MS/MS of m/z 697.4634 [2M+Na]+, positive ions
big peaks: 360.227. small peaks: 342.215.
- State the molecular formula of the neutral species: C18H31N3O3
- RDBE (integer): 5
- Instrument: Bruker timsTOF Pro 2
- Collision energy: 60 eV
- CCS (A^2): 265.4
